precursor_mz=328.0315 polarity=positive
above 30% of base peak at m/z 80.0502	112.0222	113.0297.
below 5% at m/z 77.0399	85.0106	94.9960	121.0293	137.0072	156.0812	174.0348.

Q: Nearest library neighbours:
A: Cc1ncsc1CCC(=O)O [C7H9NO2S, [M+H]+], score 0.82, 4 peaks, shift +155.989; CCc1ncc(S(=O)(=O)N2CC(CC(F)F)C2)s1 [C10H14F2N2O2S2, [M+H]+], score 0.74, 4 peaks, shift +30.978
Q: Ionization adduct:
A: [M+H]+
Q: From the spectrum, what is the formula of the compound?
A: C13H13NO5S2
Q: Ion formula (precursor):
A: C13H14NO5S2+
Q: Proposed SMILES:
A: Cc1cc(C(=O)O)c(O)c(S(=O)(=O)Nc2cscc2C)c1
Q: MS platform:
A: Bruker timsTOF Pro 2
Q: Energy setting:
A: 60 eV
